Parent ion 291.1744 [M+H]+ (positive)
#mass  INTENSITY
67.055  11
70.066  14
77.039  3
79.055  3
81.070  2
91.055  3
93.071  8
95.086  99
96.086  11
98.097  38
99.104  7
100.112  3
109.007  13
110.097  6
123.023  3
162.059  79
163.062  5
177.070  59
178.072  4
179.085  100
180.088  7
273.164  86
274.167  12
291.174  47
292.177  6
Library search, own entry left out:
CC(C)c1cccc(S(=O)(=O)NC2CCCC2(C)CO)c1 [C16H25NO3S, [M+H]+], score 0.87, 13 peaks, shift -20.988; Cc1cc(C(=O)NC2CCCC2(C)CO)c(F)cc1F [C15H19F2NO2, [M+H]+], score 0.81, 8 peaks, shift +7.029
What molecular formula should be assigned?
C13H26N2O3S
Which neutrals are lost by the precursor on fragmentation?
H2O (water) to 273.164
functional_groups:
alcohol, sulfonamide
Tentative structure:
CC1(CO)CCCC1NS(=O)(=O)N1CCCCCC1
Which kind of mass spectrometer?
Bruker timsTOF Pro 2
Which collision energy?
stepped 20/40/60 eV
Collision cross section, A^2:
163.5
